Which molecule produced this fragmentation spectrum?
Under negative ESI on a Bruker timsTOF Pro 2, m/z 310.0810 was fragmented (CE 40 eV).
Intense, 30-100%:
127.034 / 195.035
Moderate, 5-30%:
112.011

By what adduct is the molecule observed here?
[M-H]-
Elemental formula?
C12H17N5OS2
Can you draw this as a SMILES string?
CN(Cc1cscn1)C(=O)Nc1nnc(C(C)(C)C)s1
